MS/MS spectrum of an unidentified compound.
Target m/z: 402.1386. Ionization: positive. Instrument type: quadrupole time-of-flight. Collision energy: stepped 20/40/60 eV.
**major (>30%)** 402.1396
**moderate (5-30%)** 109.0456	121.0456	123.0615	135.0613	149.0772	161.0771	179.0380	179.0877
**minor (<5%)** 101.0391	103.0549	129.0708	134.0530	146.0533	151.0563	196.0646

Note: [M+H]+ assumed; M = 402.1386 - 1.0073 = 401.1313 Da.
Taking C21H21ClFN3O2 from the 137 candidates at 10 ppm (+1.7 ppm error, RDBE 12).
Explaining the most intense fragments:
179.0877 C11H12FO+, loss of C10H10ClN3O
149.0772 C10H10F+, loss of C11H12ClN3O2
123.0615 C8H8F+, loss of C13H14ClN3O2
121.0456 C8H6F+, loss of C13H16ClN3O2
109.0456 C7H6F+, loss of C14H16ClN3O2; fluorobenzyl
Suggested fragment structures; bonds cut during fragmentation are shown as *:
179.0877 *C1(c2ccc(F)cc2)CCOCC1
So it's n1c(CNC(=O)C2(c3ccc(F)cc3)CCOCC2)n(C)c2ccc(Cl)cc12, which fits C21H21ClFN3O2.
